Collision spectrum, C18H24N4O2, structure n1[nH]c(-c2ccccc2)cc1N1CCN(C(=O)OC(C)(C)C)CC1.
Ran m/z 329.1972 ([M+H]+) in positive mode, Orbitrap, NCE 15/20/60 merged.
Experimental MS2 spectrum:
**Dominant [over 30%]** 186.1026 [C11H12N3+], 229.1451 [C13H17N4+], 273.1351 [C14H17N4O2+]
**Intermediate [5 to 30%]** 57.0697 [C4H9+]
**Minor [up to 5%]** 70.0649 [C4H8N+], 145.0759 [C9H9N2+], 160.0869 [C9H10N3+], 172.0869 [C10H10N3+], 184.0871 [C11H10N3+], 227.1296 [C13H15N4+]
